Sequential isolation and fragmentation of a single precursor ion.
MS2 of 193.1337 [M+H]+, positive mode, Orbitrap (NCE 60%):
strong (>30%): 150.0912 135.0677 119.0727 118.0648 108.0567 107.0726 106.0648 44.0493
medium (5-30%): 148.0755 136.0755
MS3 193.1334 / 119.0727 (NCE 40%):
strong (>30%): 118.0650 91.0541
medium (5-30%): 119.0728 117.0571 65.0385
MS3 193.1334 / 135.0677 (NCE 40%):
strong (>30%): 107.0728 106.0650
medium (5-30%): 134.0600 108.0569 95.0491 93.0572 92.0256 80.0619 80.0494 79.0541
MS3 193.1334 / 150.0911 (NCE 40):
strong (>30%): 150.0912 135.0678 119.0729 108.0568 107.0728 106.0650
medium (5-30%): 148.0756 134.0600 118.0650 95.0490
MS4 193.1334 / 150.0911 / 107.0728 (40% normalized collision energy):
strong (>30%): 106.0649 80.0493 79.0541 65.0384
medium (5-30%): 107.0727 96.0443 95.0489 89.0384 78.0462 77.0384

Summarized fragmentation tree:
C11H17N2O+, minus C3H8NO gives C8H9N+
C11H17N2O+, minus C3H8N gives C8H9NO+
C11H17N2O+, minus C2H5N gives C9H12NO+, minus C2H3O gives C7H9N+
Question: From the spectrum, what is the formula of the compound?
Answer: C11H16N2O
Question: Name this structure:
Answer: 1-(3-Methoxyphenyl)piperazine
Question: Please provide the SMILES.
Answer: C1CN(c2cccc(OC)c2)CCN1
